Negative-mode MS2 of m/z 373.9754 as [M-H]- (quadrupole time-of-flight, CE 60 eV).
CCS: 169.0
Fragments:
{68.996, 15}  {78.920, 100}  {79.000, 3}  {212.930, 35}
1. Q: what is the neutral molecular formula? C13H9BrF3N3O2
2. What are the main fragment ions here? 212.930 C6H2BrN2O2-, 78.920 Br-, 68.996 CF3-
3. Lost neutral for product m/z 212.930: C7H6F3N
4. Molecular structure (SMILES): O=C(Nc1cc(Br)cnc1OCC(F)(F)F)c1ccncc1
